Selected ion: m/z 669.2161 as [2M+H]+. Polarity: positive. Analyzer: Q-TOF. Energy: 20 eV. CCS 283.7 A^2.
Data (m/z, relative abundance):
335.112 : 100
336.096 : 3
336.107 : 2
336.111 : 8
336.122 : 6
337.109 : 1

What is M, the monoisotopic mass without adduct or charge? 334.1041
Top-ranked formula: C16H13F3N4O
